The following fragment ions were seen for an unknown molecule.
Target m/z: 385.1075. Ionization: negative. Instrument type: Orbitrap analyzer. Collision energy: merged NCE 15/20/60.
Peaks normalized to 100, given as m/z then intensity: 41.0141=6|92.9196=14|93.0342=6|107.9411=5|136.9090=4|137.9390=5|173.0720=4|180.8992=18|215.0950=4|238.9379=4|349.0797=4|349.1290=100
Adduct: [M+Cl]-
Formula: C19H18N4O3
Class: Pyrimidines and pyrimidine derivatives
Groups: methoxy; benzene ring; pyrimidine
Smiles: COc1cccc(-c2cc(NCc3ccc4c(c3)OCO4)nc(N)n2)c1
